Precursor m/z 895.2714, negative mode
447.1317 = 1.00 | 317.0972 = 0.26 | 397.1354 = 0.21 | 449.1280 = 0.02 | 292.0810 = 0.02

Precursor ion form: [2M-H]-. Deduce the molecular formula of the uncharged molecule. C21H22F2N4O3S. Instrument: Bruker timsTOF Pro 2. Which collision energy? 20/40/60 eV combined. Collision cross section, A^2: 278.8.
